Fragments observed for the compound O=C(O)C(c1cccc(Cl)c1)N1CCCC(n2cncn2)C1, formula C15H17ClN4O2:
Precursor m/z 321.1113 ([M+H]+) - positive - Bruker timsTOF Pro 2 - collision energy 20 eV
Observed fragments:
- <5%: 153.1142 [C7H13N4+] 198.0326 [C9H9ClNO2+] 206.0742 [C12H13ClN+] 275.1064 [C14H16ClN4+]
- 5-30%: 84.0818 [C5H10N+] 169.0058 [C8H6ClO2+] 321.1119 [C15H18ClN4O2+]
- >30%: 252.0790 [C13H15ClNO2+]
Collision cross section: 175.7
